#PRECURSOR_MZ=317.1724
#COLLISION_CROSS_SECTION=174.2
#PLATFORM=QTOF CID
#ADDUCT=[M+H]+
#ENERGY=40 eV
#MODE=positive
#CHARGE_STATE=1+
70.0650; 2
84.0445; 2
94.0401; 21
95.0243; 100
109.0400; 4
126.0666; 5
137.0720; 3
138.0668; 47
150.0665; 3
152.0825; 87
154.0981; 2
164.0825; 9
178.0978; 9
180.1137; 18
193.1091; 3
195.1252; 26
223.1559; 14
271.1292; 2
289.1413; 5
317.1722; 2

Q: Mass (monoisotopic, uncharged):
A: 316.1648
Q: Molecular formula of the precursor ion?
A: C15H21N6O2+
Q: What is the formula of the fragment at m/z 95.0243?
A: C4H3N2O+
Q: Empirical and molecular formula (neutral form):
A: C15H20N6O2
Q: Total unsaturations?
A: 9
Q: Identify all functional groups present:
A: amide; piperazine; pyrazole; pyrimidine
Q: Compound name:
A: 4-ethoxy-6-methyl-2-[4-(1H-pyrazole-3-carbonyl)piperazin-1-yl]pyrimidine
Q: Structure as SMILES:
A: CCOc1cc(C)nc(N2CCN(C(=O)c3cc[nH]n3)CC2)n1
